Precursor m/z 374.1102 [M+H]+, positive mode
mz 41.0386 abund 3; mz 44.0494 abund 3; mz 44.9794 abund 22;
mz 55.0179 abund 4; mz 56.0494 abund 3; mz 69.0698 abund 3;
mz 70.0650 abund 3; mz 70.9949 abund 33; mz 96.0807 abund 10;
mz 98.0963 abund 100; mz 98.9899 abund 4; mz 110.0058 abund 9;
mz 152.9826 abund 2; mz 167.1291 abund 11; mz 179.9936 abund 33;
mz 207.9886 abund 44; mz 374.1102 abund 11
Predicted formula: C17H19N5OS2. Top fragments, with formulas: 207.9886 C9H6NOS2+; 179.9936 C8H6NS2+; 167.1291 C8H15N4+; 98.0963 C6H12N+; 96.0807 C6H10N+. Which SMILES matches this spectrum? O=C(Cc1csc(-c2cccs2)n1)N1CCC(Cn2ccnn2)CC1. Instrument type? Orbitrap ID-X, MSn scans merged into one pseudo-MS2. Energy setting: merged NCE 20/30/40/60.
